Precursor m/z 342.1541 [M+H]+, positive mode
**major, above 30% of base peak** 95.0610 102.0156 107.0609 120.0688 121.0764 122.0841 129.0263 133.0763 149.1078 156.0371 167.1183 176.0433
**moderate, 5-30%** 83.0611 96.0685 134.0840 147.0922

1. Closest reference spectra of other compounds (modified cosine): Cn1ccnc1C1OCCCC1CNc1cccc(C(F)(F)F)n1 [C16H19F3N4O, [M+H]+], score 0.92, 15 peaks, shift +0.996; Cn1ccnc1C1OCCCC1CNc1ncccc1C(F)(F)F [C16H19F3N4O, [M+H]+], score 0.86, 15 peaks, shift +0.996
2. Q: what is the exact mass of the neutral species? 341.1463
3. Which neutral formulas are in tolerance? C15H18F3N5O (+1.4 ppm), C12H19F4N5O2 (-1.9 ppm), C9H20F5N5O3 (-5.3 ppm); 44 CHNOPSFCl formulas within 10 ppm
4. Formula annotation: C15H18F3N5O
5. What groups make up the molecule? imidazole, pyrimidine, trifluoromethyl
6. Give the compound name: N-{[(2R,3S)-2-(1-methyl-1H-imidazol-2-yl)oxan-3-yl]methyl}-4-(trifluoromethyl)pyrimidin-2-amine
7. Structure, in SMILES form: Cn1ccnc1C1OCCCC1CNc1nccc(C(F)(F)F)n1
8. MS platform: Bruker timsTOF Pro 2
9. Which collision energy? 60 eV
10. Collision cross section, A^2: 168.3
